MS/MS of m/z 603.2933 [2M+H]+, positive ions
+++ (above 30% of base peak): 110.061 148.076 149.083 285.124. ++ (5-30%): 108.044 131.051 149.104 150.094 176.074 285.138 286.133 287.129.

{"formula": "C16H19N3O3", "precursor_ion": "C32H39N6O6+", "fragments": "285.124 C16H17N2O3+; 148.076 C9H10NO+; 110.061 C6H8NO+", "smiles": "CC(C)(N)c1cc(C(=O)N2CCCc3cccc(O)c32)on1", "instrument": "Bruker timsTOF Pro 2", "collision_energy": "60 eV", "ccs": "238.0"}
